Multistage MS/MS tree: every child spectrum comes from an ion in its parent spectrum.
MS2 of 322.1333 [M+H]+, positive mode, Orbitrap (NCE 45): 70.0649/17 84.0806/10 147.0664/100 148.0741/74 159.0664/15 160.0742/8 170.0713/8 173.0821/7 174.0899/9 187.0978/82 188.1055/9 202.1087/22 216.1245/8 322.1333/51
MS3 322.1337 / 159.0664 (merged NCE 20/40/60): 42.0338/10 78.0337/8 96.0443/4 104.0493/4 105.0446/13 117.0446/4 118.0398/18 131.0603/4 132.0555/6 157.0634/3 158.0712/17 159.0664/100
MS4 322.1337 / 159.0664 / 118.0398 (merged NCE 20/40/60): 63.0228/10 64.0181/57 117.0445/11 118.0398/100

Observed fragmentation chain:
C14H20N5O2S+, minus C6H13NO2S gives C8H7N4+, minus C2H3N gives C6H4N3+
formula	C14H19N5O2S
smiles	CN(C1CCN(c2ncnc3[nH]ccc23)C1)S(=O)(=O)C1CC1
